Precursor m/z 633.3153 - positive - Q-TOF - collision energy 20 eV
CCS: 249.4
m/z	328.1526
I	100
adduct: [2M+Na]+
neutral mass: 305.1627
formula: C17H23NO4
